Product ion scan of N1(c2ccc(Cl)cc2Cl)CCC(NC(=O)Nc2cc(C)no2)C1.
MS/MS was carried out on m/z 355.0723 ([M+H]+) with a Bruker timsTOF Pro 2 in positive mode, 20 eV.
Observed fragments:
small peaks, ≤ 5 % at m/z 312.067 274.052 [C11H14Cl2N3O+] 194.093 [C9H12N3O2+] 82.029 [C4H4NO+].
mid-size peaks, 5–30 % at m/z 214.019 [C10H10Cl2N+] 125.035 [C5H5N2O2+] 99.056 [C4H7N2O+].
big peaks, > 30 % at m/z 355.073 [C15H17Cl2N4O2+] 257.025 [C11H11Cl2N2O+] 231.045 [C10H13Cl2N2+].
Collision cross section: 183.6
